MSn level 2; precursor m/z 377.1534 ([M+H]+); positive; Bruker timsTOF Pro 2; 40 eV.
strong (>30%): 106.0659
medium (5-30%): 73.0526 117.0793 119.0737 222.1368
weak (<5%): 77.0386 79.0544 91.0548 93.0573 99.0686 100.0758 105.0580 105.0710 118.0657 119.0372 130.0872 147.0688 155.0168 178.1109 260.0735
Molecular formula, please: C19H24N2O4S. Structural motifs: amide; alcohol; aniline nitrogen; sulfonamide; benzene ring. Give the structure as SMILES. Cc1ccc(S(=O)(=O)N(CCC(=O)NCCCO)c2ccccc2)cc1.
